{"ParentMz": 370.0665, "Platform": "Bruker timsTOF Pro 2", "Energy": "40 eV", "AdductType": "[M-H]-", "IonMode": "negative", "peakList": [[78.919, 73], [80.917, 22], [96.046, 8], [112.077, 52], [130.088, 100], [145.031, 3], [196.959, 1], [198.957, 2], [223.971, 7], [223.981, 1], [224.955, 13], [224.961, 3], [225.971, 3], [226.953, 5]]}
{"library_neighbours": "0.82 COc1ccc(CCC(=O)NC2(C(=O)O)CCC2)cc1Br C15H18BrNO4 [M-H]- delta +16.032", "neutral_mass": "371.0732", "formula": "C16H22BrNO4", "fragments": "130.088 C6H12NO2-; 112.077 C6H10NO-; 78.919 Br-", "smiles": "COc1ccc(Br)cc1CCC(=O)NC(C)(C)CCC(=O)O"}
